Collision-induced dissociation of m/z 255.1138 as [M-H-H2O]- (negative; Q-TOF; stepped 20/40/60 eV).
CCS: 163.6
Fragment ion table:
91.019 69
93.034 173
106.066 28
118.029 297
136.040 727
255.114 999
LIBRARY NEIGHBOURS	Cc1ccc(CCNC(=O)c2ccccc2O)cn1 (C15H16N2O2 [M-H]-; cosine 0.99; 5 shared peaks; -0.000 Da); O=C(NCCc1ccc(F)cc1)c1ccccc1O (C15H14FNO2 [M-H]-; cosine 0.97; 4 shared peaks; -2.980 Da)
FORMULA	C15H18N2O3
FRAGMENTS	136.040 C7H6NO2-, 118.029 C7H4NO-, 93.034 C6H5O-, 91.019 C6H3O-
SMILES	CC(=O)N1CC(C(=O)NC2CCc3c(O)cccc32)C1
